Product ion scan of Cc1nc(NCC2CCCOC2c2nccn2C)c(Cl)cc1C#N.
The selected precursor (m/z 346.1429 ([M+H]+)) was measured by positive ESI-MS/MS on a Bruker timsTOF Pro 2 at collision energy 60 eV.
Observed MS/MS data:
83.0611:14 95.0611:37 96.0686:19 106.0534:16 107.0610:84 115.0297:10 117.0453:17 120.0690:27 121.0767:81 122.0843:79 123.9954:39 133.0766:32 134.0837:18 144.0561:13 147.0921:13 149.1077:38 151.0064:43 153.0219:11 167.1183:56 180.0328:100
CCS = 180.8
